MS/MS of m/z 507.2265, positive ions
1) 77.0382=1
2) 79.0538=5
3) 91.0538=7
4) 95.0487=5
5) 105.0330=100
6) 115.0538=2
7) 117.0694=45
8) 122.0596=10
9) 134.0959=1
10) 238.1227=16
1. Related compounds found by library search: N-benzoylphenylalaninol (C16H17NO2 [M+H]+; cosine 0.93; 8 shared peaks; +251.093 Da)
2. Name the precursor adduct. [M+H]+
3. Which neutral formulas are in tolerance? C26H39N2O2PS2 (+0.3 ppm), C21H40F2O7S2 (+1.7 ppm), C32H30N2O4 (-2.6 ppm), C12H31F5N10O4S (+4.3 ppm), C19H32ClFN8O5 (+4.7 ppm); 151 CHNOPSFCl formulas within 5 ppm
4. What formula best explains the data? C32H30N2O4
5. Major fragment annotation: 238.1227 C16H16NO+, 122.0596 C7H8NO+, 117.0694 C9H9+, 105.0330 C7H5O+, 91.0538 C7H7+
6. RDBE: 19
7. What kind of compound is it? Organic acids and derivatives / Carboxylic acids and derivatives
8. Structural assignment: O=C(NC(COC(=O)C(Cc1ccccc1)NC(=O)c1ccccc1)Cc1ccccc1)c1ccccc1
9. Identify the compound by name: Asperphenamate
10. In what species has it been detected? Penicillium spathulatum, Begonia nantoensis, Penicillium megasporum, Penicillium brevicompactum and others
11. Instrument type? Orbitrap ID-X
12. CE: NCE 60%
